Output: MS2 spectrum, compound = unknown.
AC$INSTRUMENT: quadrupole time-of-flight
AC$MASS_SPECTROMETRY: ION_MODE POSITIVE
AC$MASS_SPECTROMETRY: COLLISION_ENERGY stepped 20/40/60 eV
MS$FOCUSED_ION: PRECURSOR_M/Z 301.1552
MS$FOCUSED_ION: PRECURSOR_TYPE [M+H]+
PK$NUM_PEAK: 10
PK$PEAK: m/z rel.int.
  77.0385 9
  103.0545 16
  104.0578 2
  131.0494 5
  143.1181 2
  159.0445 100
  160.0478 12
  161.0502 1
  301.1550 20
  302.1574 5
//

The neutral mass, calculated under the [M+H]+ assumption, is 301.1552 - 1.0073 = 300.1479 Da.
Against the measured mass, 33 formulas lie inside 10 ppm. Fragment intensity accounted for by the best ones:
C8H22FN6O3P +1.4 ppm, 71%
C17H20N2O3 +1.8 ppm, 88%
C12H21ClN6O +4.6 ppm, 84%
C8H25N6O2PS -6.0 ppm, 71%
C17H20N2O3 accounts for the largest share of fragment intensity and is selected (+1.8 ppm, RDBE 9).
Proposed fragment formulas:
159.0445 C10H7O2+, loss of C7H14N2O
131.0494 C9H7O+, loss of C8H14N2O2
103.0545 C8H7+, loss of C9H14N2O3
77.0385 C6H5+, loss of C11H16N2O3; phenyl
Proposed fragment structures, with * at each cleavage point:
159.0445 *C(=O)c1c(C)oc2ccccc12
131.0494 *c1c(C)oc2ccccc12
The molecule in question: (4aS,7aR)-4-methyl-6-(2-methyl-1-benzofuran-3-carbonyl)-octahydropyrrolo[3,4-b][1,4]oxazine (C17H20N2O3), SMILES Cc1oc2ccccc2c1C(=O)N1CC2OCCN(C)C2C1.
Isomers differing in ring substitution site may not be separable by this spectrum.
